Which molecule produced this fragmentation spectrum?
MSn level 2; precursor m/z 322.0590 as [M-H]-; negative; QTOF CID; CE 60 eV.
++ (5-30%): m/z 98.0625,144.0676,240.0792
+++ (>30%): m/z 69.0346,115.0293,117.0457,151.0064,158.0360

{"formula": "C14H14ClN3O4", "smiles": "O=C(c1cnn2cccc(Cl)c12)N1CCC(O)(C(=O)O)CC1"}
